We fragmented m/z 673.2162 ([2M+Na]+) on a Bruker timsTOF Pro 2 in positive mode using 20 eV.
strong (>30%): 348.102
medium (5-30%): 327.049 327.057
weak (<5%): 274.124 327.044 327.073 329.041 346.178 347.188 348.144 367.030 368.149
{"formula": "C16H17F2NO4", "rdbe": "8", "groups": "carboxylic acid; amide; benzene ring; aryl fluoride", "smiles": "O=C(O)C1CC1C(=O)NC1(c2ccc(F)cc2F)CCOCC1"}
